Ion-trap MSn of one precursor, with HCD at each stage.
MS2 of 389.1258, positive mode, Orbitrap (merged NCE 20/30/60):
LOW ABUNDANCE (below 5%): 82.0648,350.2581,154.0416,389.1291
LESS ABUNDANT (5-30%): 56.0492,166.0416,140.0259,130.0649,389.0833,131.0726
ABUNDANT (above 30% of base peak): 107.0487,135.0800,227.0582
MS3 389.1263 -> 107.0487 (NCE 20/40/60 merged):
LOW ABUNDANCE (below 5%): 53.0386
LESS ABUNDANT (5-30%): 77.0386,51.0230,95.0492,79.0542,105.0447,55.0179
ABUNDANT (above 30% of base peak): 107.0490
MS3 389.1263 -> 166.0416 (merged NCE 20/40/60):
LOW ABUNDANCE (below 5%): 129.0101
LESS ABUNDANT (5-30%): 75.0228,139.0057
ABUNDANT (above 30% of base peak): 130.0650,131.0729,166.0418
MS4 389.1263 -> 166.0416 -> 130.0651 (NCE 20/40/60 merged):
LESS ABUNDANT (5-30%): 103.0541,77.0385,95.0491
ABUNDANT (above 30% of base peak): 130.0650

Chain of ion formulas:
C20H22ClN2O4+ -(C13H15ClN2O3)-> C7H7O+
C20H22ClN2O4+ -(C11H13NO4)-> C9H9ClN+ -(ClH)-> C9H8N+
Which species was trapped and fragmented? [M+H]+. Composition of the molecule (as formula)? C20H21ClN2O4. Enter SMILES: C1C(CNC(=O)Cc2ccc(OCC)cc2)OC(=O)N1c1ccc(Cl)cc1.
